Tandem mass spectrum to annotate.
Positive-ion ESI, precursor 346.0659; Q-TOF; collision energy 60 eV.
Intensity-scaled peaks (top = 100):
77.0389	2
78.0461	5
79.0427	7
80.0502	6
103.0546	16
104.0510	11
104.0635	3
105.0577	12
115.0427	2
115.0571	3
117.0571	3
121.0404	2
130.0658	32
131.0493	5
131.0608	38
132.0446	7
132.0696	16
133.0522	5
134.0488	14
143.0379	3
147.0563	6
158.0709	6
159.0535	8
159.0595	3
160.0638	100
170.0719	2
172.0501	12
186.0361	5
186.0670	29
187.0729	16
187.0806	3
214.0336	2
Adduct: [M+H]+
Molecular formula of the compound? C16H12FN3O3S
Hydrogen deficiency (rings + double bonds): 12
Functional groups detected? aniline nitrogen; sulfonamide; benzene ring; aryl fluoride
In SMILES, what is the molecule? O=c1ccc(-c2cccc(NS(=O)(=O)c3ccccc3F)c2)n[nH]1
